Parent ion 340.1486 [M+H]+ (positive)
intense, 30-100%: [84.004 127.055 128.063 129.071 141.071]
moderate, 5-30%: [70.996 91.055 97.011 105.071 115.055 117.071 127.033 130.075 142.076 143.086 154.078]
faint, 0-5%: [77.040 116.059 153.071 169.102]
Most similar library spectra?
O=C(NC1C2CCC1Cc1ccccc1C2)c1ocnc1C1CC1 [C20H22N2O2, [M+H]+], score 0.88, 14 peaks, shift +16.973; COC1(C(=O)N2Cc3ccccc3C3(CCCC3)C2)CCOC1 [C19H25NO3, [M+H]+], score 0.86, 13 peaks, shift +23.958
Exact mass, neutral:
339.1405
What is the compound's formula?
C19H21N3OS
Propose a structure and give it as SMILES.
O=C(NC1C2CCC1Cc1ccccc1C2)c1snnc1C1CC1
Substance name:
4-cyclopropyl-N-{tricyclo[8.2.1.0,3,8]trideca-3,5,7-trien-13-yl}-1,2,3-thiadiazole-5-carboxamide
Instrument:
Bruker timsTOF Pro 2
Which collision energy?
60 eV
CCS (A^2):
181.2
